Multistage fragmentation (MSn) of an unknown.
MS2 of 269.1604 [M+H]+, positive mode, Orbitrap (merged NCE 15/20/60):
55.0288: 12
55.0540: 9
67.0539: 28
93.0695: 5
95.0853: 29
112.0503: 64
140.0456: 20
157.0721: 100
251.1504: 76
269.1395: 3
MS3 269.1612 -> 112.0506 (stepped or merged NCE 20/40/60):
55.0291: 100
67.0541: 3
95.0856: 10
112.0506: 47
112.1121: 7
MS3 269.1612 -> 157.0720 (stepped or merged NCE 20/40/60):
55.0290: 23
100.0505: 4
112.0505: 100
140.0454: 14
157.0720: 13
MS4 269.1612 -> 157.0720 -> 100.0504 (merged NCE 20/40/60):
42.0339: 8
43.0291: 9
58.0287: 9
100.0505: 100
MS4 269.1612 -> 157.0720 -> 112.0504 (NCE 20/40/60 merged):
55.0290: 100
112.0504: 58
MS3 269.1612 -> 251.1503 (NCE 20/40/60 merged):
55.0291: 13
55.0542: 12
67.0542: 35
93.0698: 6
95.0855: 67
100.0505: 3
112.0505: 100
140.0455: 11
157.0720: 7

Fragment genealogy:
C12H21N4O3+ -(C8H15NO2)-> C4H6N3O+
C12H21N4O3+ -(C7H12O)-> C5H9N4O2+ -(C2H3NO)-> C3H6N3O+
C12H21N4O3+ -(C7H12O)-> C5H9N4O2+ -(CH3NO)-> C4H6N3O+
C12H21N4O3+ -(H2O)-> C12H19N4O2+
Elemental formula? C12H20N4O3
Q: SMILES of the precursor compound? Cn1cnn(CC(=O)NCC2(O)CCCCC2)c1=O
